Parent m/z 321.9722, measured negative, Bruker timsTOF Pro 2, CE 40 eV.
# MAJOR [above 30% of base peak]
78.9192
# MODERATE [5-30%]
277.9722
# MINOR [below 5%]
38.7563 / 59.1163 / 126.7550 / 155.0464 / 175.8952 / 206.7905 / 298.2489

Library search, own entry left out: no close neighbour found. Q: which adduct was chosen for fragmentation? [M-H]-. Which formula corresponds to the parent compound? C13H10BrNO4. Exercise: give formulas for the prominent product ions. 78.9192 Br-. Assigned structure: Cc1ccc(NC(=O)c2coc(Br)c2)cc1C(=O)O.
